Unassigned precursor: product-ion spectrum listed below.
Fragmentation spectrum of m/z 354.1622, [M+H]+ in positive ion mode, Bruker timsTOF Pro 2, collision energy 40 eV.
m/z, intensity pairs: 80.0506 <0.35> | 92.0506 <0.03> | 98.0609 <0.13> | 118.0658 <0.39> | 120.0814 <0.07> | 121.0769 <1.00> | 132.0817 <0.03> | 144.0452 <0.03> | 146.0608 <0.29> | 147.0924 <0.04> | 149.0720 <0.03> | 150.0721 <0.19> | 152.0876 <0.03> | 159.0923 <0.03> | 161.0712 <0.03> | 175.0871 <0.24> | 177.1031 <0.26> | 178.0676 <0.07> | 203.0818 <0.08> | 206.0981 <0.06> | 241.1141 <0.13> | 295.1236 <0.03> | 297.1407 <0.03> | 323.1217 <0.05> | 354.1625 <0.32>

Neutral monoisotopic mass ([M+H]+): 354.1622 - 1.0073 = 353.1549 Da
The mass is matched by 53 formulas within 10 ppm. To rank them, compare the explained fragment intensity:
C20H20FN3O2 +2.7 ppm, 99%
C13H17F2N9O +7.1 ppm, 99%
C17H21F2N3O3 -0.5 ppm, 96%
C17H24FN3O2S -6.8 ppm, 93%
C11H22F2N7O2P +2.4 ppm, 89%
Same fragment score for C20H20FN3O2 and C13H17F2N9O; reported formula C20H20FN3O2 (error +2.7 ppm, RDBE 12).
Key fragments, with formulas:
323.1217 C19H16FN2O2+, loss of methylamine (CH5N)
297.1407 C18H18FN2O+, loss of C2H3NO
241.1141 C15H14FN2+, loss of C5H7NO2
206.0981 C12H13FNO+, loss of C8H8N2O
203.0818 C11H11N2O2+, loss of C9H10FN
178.0676 C10H9FNO+, loss of C10H12N2O
175.0871 C10H11N2O+, loss of C10H10FNO
150.0721 C9H9FN+, loss of C11H12N2O2
98.0609 C5H8NO+, loss of C15H13FN2O
Putative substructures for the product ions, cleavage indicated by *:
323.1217 *C(=O)CC(C(=O)Nc1ccc(F)c(C2CC2)c1)C(*)c1cccnc1
297.1407 *CC(C(=O)Nc1ccc(F)c(C2CC2)c1)C(*)c1cccnc1
206.0981 *CC(*)C(=O)Nc1ccc(F)c(C2CC2)c1
203.0818 *C(=O)C1CC(=O)N(C)C1c1cccnc1
The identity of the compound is CN1C(=O)CC(C(=O)Nc2ccc(F)c(C3CC3)c2)C1c1cccnc1, formula C20H20FN3O2.
